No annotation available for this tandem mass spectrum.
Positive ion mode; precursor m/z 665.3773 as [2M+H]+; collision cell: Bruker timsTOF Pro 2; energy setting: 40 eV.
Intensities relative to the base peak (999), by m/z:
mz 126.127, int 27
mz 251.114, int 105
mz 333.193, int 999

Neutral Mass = 332.1848
Precursor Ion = C34H49N8O6+
Fragments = 333.193 C17H25N4O3+; 251.114 C11H15N4O3+
Formula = C17H24N4O3
Rdbe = 8
Groups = amide; tertiary amine; benzene ring
Smiles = CN(CC(=O)Nc1cc(C(N)=O)cc(C(N)=O)c1)C1CCCCC1
Name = 5-{2-[cyclohexyl(methyl)amino]acetamido}benzene-1,3-dicarboxamide
